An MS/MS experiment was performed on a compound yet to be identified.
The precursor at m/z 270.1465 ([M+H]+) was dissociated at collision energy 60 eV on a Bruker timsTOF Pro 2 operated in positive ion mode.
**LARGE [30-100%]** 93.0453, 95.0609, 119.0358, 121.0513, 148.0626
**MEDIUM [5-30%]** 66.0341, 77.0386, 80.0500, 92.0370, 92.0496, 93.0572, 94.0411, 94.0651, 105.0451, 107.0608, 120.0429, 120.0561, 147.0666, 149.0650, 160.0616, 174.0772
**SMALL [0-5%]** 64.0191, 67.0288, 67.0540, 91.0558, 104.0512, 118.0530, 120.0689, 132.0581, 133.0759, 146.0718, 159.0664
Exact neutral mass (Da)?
269.1389
Formula, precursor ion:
C13H16N7+
Q: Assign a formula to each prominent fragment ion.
148.0626 C6H6N5+; 121.0513 C5H5N4+; 119.0358 C5H3N4+; 105.0451 C6H5N2+; 95.0609 C5H7N2+; 93.0572 C6H7N+; 93.0453 C5H5N2+; 66.0341 C4H4N+
What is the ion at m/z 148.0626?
C6H6N5+
Lost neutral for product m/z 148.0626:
C7H10N2
Molecular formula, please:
C13H15N7
Q: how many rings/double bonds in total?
10
Which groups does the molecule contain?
pyrrolidine; pyrazole; pyrimidine
Any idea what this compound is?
1-methyl-4-(1-{1H-pyrazolo[3,4-d]pyrimidin-4-yl}pyrrolidin-3-yl)-1H-pyrazole
Annotation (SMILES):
Cn1cc(C2CCN(c3ncnc4[nH]ncc34)C2)cn1
